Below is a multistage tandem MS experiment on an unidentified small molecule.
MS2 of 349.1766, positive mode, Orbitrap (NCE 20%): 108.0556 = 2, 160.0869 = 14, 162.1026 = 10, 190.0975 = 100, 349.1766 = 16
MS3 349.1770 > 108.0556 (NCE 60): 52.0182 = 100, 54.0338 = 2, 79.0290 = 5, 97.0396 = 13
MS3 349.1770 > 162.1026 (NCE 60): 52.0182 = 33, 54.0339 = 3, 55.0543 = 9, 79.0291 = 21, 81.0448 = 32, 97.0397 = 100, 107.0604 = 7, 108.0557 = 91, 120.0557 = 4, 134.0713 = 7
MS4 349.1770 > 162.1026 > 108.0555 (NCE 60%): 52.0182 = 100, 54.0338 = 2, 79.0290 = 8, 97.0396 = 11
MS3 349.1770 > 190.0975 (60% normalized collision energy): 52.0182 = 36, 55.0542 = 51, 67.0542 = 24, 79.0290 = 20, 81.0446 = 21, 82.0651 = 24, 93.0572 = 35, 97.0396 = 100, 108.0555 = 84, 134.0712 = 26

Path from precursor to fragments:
C19H21N6O+ -(C14H15N3O)-> C5H6N3+
C19H21N6O+ -(C10H9N3O)-> C9H12N3+ -(C4H6)-> C5H6N3+
C19H21N6O+ -(C9H9N3)-> C10H12N3O+
Q: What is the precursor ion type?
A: [M+H]+
Q: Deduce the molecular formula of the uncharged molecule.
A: C19H20N6O
Q: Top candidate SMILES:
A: O=C(Nc1ccc(-c2cnc[nH]2)cc1)C1CCN(c2cnccn2)CC1
